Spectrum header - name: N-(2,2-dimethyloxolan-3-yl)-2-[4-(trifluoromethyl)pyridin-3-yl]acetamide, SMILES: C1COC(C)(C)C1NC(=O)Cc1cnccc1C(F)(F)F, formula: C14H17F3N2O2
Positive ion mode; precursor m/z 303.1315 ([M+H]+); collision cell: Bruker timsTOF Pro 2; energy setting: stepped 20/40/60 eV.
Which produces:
strong (>30%): 98.0970 116.1076 160.0375 285.1224 303.1324
medium (5-30%): 81.0710 99.0811 137.0515 140.0315 161.0451 188.0324 205.0592
